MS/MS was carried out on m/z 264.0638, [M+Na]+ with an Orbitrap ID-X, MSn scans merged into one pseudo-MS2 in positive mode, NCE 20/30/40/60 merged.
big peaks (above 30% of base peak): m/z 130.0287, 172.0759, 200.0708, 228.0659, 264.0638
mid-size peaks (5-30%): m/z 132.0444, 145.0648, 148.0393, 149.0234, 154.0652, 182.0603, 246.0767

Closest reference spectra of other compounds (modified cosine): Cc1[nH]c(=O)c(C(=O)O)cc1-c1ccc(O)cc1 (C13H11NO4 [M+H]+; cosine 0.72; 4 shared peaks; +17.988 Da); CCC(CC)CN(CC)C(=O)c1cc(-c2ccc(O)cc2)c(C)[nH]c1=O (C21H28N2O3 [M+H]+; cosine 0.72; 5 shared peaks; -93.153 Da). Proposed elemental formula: C14H11NO3. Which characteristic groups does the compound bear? lactam, ketone, benzene ring. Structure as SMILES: CC1(C)C(=O)NC2=C1C(=O)C(=O)c1ccccc12.
